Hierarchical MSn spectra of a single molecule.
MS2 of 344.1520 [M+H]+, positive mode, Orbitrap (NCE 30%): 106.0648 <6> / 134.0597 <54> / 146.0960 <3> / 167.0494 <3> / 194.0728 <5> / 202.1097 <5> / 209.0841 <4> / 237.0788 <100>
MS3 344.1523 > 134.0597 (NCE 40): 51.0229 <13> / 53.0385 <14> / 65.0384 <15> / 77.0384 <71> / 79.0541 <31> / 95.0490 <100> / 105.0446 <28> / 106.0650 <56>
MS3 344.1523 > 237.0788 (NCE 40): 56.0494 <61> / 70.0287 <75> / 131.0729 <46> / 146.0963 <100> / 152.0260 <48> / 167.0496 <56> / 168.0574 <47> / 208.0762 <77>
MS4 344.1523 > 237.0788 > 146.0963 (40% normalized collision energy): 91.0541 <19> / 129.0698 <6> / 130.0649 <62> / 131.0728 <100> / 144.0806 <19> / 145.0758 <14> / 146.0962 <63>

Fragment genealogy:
C19H23ClN3O+ -(C11H15ClN2)-> C8H8NO+
C19H23ClN3O+ -(C7H9N)-> C12H14ClN2O+ -(C2H2ClNO)-> C10H12N+
{"formula": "C19H22ClN3O", "smiles": "Cc1ccc(N2CCN(C(=O)N(C)c3ccccc3)CC2)cc1Cl"}
